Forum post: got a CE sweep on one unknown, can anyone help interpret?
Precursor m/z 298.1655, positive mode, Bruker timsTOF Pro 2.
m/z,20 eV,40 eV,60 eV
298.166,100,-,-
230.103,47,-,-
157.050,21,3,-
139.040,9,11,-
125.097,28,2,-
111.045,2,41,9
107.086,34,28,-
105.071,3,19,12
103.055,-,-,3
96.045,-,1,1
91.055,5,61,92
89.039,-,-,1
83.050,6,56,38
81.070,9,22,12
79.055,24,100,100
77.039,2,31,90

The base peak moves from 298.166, C15H24NO5+, at the lowest energy to 79.055, C6H7+, at the highest.
Q: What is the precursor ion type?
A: [M+H]+
Q: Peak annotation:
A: 230.103 C10H16NO5+; 157.050 C7H9O4+; 139.040 C7H7O3+; 125.097 C8H13O+; 111.045 C6H7O2+; 107.086 C8H11+; 105.071 C8H9+; 91.055 C7H7+
Q: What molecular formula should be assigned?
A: C15H23NO5
Q: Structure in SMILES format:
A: O=C(NC1CCOC(C2CC2)C1)C1=CC(O)C(O)C(O)C1
